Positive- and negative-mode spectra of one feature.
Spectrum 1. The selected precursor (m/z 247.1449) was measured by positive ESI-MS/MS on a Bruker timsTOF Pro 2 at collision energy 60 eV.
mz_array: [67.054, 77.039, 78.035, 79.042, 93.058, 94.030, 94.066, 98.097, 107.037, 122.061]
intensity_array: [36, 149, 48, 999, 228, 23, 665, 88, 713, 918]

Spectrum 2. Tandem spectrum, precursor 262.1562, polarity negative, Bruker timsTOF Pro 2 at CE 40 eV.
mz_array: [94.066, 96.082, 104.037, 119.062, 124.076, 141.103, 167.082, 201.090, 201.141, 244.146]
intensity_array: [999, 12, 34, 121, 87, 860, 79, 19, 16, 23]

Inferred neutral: 263.1642 from 247.1449 as [M+H-NH3]+; 263.1635 from 262.1562 as [M-H]-
FORMULA	C14H21N3O2
FRAGMENTS	from the [M-H]- precursor, 167.082 C8H11N2O2-; 141.103 C7H13N2O-; 124.076 C7H10NO-; 119.062 C7H7N2-; 94.066 C6H8N-
SMILES	O=C(N)C1(NC(=O)c2cc[nH]c2CC)CCCCC1
